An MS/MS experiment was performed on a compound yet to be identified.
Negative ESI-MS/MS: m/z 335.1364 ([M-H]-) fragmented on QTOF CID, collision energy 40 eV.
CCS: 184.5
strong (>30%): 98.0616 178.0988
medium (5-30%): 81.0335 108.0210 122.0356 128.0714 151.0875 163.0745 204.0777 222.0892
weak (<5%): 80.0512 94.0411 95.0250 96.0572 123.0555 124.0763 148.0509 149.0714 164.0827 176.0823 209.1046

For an [M-H]- ion, the uncharged species has mass 335.1364 + 1.0073 = 336.1437 Da.
Taking C15H20N4O5 from the 52 candidates at 10 ppm (+0.9 ppm error, RDBE 8).
Assigned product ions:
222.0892 C10H12N3O3-, loss of C5H7NO2
178.0988 C9H12N3O-, loss of C6H7NO4
122.0356 C5H4N3O-, loss of C10H15NO4
108.0210 C4H2N3O-, loss of C11H17NO4
98.0616 C5H8NO-, loss of C10H11N3O4
Fragment-to-structure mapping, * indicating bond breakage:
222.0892 *Cn1cc(NC(=O)C2(C(=O)O)CCC2)cn1
178.0988 *Cn1cc(NC(=O)C2(*)CCC2)cn1
108.0210 *C(=O)Nc1cnn(*)c1
98.0616 *NC(=O)C1(*)CCC1
Hence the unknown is O=C(Cn1cc(NC(=O)C2(C(=O)O)CCC2)cn1)N1CCOCC1, corresponding to C15H20N4O5.
